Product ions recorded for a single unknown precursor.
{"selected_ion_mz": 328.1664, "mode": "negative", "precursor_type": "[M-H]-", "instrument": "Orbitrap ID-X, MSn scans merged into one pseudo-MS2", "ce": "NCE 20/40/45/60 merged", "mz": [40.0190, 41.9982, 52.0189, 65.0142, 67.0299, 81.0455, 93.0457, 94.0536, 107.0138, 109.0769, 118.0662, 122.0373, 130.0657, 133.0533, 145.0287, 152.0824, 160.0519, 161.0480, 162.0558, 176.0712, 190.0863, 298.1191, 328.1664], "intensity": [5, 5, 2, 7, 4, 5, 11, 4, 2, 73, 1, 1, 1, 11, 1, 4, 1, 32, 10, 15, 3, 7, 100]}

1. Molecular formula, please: C18H23N3O3
2. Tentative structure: COc1cc2c(cc1OC)C(NC(=O)c1cc(C(C)C)[nH]n1)CC2
